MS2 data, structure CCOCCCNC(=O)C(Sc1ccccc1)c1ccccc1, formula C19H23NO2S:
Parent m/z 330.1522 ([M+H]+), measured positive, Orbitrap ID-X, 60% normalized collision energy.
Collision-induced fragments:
[
91.0538 ... 1.000 = C7H7+,
118.0410 ... 0.584 = C8H6O+,
175.0991 ... 0.289 = C11H13NO+,
118.0647 ... 0.246 = C8H8N+,
120.0804 ... 0.201 = C8H10N+,
146.0961 ... 0.156 = C10H12N+,
56.0492 ... 0.116 = C3H6N+,
57.0332 ... 0.079 = C3H5O+
]
